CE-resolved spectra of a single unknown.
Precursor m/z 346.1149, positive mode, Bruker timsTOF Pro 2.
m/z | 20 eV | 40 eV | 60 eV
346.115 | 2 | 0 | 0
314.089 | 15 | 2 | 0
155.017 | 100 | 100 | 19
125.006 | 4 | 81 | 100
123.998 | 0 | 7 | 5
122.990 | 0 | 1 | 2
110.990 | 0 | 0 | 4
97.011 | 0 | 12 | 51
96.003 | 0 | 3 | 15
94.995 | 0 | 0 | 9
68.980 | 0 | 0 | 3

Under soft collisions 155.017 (C7H7O2S+) leads; under hard collisions 125.006 (C6H5OS+) leads.
Question: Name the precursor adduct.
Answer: [M+H]+
Question: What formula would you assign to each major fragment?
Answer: 314.089 C14H20NO3S2+, 155.017 C7H7O2S+, 125.006 C6H5OS+, 97.011 C5H5S+, 96.003 C5H4S+
Question: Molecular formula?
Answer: C15H23NO4S2
Question: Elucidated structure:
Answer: COCc1csc(C(=O)N2CCS(=O)(=O)CC2C(C)(C)C)c1
